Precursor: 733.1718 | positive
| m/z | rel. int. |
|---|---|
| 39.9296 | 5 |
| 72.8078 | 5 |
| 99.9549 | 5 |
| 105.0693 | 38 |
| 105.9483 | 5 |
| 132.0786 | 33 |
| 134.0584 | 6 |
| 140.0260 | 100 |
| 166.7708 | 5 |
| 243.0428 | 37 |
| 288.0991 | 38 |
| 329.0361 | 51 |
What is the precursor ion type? [2M+H]+
From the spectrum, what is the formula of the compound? C17H19ClN2O3S
Assign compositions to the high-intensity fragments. 140.0260 C7H7ClN+; 134.0584 C8H8NO+; 105.0693 C8H9+
Equivalents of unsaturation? 9
Structure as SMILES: Cc1ccc(CNC(=O)CN(c2ccc(Cl)cc2)S(C)(=O)=O)cc1
What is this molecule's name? 2-[N-(4-chlorophenyl)methanesulfonamido]-N-[(4-methylphenyl)methyl]acetamide
Instrument: Bruker timsTOF Pro 2
Which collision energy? 60 eV
Collision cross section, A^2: 252.0
